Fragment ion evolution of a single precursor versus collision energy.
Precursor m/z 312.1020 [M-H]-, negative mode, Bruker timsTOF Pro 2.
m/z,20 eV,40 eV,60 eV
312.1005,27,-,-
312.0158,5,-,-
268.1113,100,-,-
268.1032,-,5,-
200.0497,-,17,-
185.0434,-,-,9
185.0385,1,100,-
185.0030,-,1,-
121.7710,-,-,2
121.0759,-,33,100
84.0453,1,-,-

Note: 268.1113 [C12H18N3O2S-] is the top peak at low CE, replaced by 121.0759 [C7H9N2-] once the energy is high.
Formula: C13H19N3O4S
Smiles: CC1CN(S(=O)(=O)c2ccc(N(C)C)nc2)CC1C(=O)O
